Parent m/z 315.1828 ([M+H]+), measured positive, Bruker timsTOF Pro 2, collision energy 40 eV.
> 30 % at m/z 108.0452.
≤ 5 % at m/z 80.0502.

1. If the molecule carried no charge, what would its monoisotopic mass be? 314.1743
2. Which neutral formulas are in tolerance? C16H27ClN2O2 (-1.9 ppm), C11H24F2N4O4 (-3.3 ppm), C17H22N4O2 (+4.0 ppm), C10H19FN10O (+8.9 ppm); 26 CHNOPSFCl formulas within 10 ppm
3. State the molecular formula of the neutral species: C17H22N4O2
4. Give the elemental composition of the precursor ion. C17H23N4O2+
5. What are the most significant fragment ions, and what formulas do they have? 108.0452 C6H6NO+, 80.0502 C5H6N+
6. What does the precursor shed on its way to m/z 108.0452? C11H17N3O
7. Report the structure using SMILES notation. Cn1ccc(C(=O)N2CCC(c3nc(C4CCC4)no3)CC2)c1
